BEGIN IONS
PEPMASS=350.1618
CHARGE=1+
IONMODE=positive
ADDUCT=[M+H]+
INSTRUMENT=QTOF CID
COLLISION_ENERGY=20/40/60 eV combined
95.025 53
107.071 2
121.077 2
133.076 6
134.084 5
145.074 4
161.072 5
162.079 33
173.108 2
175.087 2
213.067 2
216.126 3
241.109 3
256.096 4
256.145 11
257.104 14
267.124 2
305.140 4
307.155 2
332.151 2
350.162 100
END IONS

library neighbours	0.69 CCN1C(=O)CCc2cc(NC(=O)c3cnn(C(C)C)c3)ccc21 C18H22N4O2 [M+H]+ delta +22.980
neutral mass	349.1539
candidate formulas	C13H24ClF4N3O (+0.3 ppm), C19H19N5O2 (+1.9 ppm), C14H17F2N9 (-8.5 ppm), C11H26F2N3O5P (-9.4 ppm); 55 CHNOPSFCl formulas within 10 ppm
formula	C19H19N5O2
fragments	257.104 C13H13N4O2+, 256.145 C15H18N3O+, 95.025 C4H3N2O+
smiles	C1CC1(CC#N)CN1C(=O)CCc2cc(NC(=O)c3cn[nH]c3)ccc21
